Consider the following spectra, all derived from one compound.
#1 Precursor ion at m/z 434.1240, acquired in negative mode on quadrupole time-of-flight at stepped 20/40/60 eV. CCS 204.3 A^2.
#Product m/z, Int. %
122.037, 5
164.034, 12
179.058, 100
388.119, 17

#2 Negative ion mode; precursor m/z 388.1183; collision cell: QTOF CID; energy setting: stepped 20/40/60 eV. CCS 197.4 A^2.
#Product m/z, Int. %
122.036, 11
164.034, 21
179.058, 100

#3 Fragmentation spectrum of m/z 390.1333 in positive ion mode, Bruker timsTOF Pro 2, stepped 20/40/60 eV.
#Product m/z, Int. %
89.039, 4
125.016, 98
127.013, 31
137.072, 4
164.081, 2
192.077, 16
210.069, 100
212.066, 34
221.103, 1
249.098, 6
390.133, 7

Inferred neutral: 389.1258 from 434.1240 as [M+HCOO]-; 389.1256 from 388.1183 as [M-H]-; 389.1260 from 390.1333 as [M+H]+
Proposed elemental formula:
C18H20ClN5O3
Product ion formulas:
from the [M+HCOO]- precursor, 388.119 C18H19ClN5O3-; 179.058 C7H7N4O2-
Translate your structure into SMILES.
Cn1c(=O)c2c(ncn2CCCC(=O)NCc2cccc(Cl)c2)n(C)c1=O
